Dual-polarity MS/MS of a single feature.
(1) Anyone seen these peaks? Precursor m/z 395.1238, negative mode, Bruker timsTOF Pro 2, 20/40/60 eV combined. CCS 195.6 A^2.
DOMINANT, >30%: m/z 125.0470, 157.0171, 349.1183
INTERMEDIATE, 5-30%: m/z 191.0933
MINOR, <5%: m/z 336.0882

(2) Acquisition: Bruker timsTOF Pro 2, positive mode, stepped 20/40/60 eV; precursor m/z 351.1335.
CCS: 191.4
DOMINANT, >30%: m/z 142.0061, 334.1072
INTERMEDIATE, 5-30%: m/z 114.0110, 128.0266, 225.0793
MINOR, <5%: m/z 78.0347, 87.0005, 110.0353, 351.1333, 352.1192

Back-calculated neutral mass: 350.1256 from 395.1238 as [M+HCOO]-, 350.1262 from 351.1335 as [M+H]+.
{"formula": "C15H19ClN6O2", "fragments": "from the [M+HCOO]- precursor, 349.1183 C15H18ClN6O2-, 191.0933 C9H11N4O-, 157.0171 C6H6ClN2O-, 125.0470 C4H5N4O-", "smiles": "Cn1cc(Cl)cc1C(=O)N1CCC(n2cnc(C(N)=O)c2N)CC1"}
